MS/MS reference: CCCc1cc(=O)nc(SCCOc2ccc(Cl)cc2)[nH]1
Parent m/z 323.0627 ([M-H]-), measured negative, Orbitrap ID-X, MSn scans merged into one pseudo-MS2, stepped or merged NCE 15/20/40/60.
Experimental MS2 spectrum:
mz: 126.996 h: 100 ion: C6H4ClO-; mz: 195.059 h: 95 ion: C9H11N2OS-; mz: 58.996 h: 56 ion: C2H3S-; mz: 57.976 h: 42; mz: 169.044 h: 39 ion: C7H9N2OS-; mz: 137.072 h: 10 ion: C7H9N2O-; mz: 41.998 h: 10 ion: CNO-; mz: 153.049 h: 5 ion: C7H9N2S-; mz: 126.038 h: 4; mz: 108.033 h: 4 ion: C5H4N2O-; mz: 135.056 h: 4 ion: C7H7N2O-; mz: 91.019 h: 3 ion: C6H3O-
